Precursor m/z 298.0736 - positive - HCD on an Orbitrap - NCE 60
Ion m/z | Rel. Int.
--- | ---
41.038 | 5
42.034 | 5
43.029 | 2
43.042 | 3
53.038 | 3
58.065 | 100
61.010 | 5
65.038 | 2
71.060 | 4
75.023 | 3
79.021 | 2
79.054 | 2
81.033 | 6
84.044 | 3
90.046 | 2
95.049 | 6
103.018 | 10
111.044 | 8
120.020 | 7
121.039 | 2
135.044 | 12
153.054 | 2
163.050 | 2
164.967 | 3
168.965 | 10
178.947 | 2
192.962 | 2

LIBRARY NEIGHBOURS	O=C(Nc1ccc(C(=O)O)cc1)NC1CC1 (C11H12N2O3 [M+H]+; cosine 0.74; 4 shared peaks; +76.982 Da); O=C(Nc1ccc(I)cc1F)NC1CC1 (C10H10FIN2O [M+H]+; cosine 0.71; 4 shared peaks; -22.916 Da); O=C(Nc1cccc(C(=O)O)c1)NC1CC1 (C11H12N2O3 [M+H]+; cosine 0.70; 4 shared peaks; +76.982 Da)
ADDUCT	[M+H]+
CANDIDATE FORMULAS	C13H15NO5S (-2.6 ppm), C10H17Cl2F4N (-3.7 ppm), C13H12FNO6 (+4.9 ppm); 20 CHNOPSFCl formulas within 5 ppm
FORMULA	C13H15NO5S
FRAGMENTS	135.044 C8H7O2+; 103.018 C7H3O+; 58.065 C3H8N+
GROUPS	ester; amide; sulfone; methoxy; benzene ring
SMILES	COC(=O)c1ccc(S(=O)(=O)CC(=O)NC2CC2)cc1
NAME	methyl 4-[(cyclopropylcarbamoyl)methanesulfonyl]benzoate
